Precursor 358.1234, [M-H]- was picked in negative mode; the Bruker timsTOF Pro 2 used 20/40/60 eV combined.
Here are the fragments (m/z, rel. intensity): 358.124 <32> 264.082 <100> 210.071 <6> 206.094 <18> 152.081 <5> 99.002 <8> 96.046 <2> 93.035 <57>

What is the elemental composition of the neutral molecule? C18H21N3O3S
Proposed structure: O=C(Nc1nccs1)C1CCCN(C(=O)CCOc2ccccc2)C1
